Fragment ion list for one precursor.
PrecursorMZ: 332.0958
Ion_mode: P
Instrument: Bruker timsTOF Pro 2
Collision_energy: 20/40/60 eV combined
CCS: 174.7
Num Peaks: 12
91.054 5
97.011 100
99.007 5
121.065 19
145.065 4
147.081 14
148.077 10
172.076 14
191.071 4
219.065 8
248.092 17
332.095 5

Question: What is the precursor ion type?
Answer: [M+H]+
Question: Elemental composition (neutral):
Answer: C17H17NO4S
Question: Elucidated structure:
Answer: COc1ccc(C2C(C(=O)O)CC(=O)N2Cc2ccsc2)cc1
